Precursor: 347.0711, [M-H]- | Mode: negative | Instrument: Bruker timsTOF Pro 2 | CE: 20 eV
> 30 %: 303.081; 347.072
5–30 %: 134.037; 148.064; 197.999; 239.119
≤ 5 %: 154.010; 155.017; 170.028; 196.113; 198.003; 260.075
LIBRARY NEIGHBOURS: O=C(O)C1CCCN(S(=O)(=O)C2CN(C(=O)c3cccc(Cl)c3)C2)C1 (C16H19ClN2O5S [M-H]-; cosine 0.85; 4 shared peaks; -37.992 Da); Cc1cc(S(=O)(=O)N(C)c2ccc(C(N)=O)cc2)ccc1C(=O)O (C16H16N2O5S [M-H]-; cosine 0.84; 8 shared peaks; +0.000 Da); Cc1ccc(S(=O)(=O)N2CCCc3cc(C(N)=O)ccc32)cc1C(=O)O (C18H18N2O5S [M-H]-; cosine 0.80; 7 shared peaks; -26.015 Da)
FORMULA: C16H16N2O5S
PRECURSOR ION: C16H15N2O5S-
NEUTRAL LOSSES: CO2 (carbon dioxide) to 303.081
SMILES: Cc1cc(C(=O)O)ccc1S(=O)(=O)N(C)c1ccc(C(N)=O)cc1
